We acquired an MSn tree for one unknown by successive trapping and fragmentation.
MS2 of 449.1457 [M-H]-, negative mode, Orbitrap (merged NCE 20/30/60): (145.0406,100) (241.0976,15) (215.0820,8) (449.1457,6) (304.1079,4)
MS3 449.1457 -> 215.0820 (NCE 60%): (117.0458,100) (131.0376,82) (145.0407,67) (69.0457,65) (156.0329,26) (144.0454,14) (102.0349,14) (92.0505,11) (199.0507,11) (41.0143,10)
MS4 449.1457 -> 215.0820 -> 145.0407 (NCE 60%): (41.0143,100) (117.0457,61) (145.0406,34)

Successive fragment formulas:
C23H21N4O6- -(C11H10N2O4)-> C12H11N2O2- -(C4H6O)-> C8H5N2O-
{"formula": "C23H22N4O6", "class": "Benzodiazines", "smiles": "CC1(C)C(=O)N2c3ccccc3C(O)(CC(C(=O)O)n3cnc4ccccc4c3=O)C2N1O"}
